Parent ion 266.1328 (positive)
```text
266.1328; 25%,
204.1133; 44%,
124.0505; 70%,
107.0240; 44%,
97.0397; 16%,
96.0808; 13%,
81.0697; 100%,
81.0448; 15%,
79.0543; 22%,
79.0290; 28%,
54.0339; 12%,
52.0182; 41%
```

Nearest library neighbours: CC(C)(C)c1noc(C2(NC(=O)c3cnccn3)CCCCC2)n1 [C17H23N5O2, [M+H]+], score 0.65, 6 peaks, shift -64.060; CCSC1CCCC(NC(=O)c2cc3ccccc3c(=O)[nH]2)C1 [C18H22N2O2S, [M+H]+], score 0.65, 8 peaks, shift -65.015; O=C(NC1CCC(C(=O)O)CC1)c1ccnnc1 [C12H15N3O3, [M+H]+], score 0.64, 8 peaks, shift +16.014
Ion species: [M+H]+
Which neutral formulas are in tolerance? C13H19N3OS (+2.4 ppm), C8H14F3N7 (-2.8 ppm), C10H17F6N (-3.8 ppm), C11H24NO2PS (-3.8 ppm); 9 CHNOPSFCl formulas within 5 ppm
What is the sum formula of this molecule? C13H19N3OS
Main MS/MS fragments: 204.1133 C11H14N3O+; 124.0505 C5H6N3O+; 107.0240 C5H3N2O+; 81.0697 C6H9+; 52.0182 C3H2N+
Which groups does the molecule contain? amide, thioether, pyrimidine
Predicted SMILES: CCSC1CCCC(NC(=O)c2cncnc2)C1
Instrument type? Orbitrap ID-X, MSn scans merged into one pseudo-MS2
CE: NCE 20/30/40/60 merged
